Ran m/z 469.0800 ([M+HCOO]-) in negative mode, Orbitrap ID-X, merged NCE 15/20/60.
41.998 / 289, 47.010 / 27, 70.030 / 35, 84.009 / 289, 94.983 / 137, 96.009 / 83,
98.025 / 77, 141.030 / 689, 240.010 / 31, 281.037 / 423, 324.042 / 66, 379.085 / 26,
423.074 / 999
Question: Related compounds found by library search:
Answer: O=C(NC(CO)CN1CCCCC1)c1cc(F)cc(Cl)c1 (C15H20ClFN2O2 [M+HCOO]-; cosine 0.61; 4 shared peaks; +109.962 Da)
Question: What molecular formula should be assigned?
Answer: C18H15F3N4O3S
Question: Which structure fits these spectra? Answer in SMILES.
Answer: Cc1nn(-c2cccc(C(F)(F)F)c2)c2sc(C(=O)NCC3CNC(=O)O3)cc12
